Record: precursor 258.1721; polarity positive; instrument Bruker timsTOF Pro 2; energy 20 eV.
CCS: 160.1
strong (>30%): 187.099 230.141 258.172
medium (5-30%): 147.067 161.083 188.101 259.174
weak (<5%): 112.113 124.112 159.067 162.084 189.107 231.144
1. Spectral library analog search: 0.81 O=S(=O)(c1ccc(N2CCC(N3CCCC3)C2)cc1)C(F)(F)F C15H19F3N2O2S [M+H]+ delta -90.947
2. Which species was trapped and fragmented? [M+H]+
3. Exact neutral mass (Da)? 257.1640
4. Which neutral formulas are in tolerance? C11H20FN5O (-1.4 ppm), C14H19N5 (+3.0 ppm), C13H24ClN3 (-4.1 ppm), C8H21F2N5O2 (-5.9 ppm), C13H23NO4 (+8.2 ppm)
5. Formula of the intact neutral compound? C14H19N5
6. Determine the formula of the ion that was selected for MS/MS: C14H20N5+
7. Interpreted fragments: 230.141 C12H16N5+, 187.099 C10H11N4+, 161.083 C8H9N4+, 147.067 C7H7N4+
8. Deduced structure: N#Cc1ccc(N2CCC(N3CCCC3)C2)nc1N
